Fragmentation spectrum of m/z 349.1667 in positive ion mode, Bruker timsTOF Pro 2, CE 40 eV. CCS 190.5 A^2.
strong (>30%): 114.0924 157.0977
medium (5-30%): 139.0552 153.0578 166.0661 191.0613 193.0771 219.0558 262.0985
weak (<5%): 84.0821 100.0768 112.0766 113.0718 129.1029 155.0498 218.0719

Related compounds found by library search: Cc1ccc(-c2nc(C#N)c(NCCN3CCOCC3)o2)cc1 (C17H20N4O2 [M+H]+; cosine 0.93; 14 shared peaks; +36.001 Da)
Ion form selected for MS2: [M+H]+
Identify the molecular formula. C20H20N4O2
Top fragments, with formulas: 262.0985 C16H12N3O+; 219.0558 C14H7N2O+; 193.0771 C13H9N2+; 191.0613 C13H7N2+; 114.0924 C6H12NO+
SMILES: N#Cc1nc(-c2cccc3ccccc23)oc1NCCN1CCOCC1
